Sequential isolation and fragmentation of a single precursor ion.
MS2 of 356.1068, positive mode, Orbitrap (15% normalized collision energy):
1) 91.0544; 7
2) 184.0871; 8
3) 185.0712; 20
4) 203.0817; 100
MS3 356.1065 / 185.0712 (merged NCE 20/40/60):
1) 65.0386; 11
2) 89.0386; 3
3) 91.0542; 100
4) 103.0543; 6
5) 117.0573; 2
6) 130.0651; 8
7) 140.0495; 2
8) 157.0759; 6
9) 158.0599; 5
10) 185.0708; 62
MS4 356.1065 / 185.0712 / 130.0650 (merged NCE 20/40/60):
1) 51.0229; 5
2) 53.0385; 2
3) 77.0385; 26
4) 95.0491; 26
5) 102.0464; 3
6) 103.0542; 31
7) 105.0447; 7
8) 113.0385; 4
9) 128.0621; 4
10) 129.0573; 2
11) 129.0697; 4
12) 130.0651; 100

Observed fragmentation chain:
C18H18N3O3S+, minus C7H9NO2S gives C11H9N2O+, minus C2HNO gives C9H8N+
{"adduct": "[M+H]+", "formula": "C18H17N3O3S", "smiles": "O=C(NS(=O)(=O)c1ccc(C)cc1)c1ccn(Cc2ccccc2)n1"}
